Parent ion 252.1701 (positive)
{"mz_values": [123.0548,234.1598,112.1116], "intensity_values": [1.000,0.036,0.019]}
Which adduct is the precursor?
[M+H]+
What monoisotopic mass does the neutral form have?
251.1634
So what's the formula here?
C13H21N3O2
MS2 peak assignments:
234.1598 C13H20N3O+, 123.0548 C6H7N2O+
Functional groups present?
amide; alcohol; pyrazole
Give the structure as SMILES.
Cc1c(C(=O)N2CCCC(C)(O)CC2)cnn1C
MS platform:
Orbitrap ID-X
Which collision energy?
NCE 30%
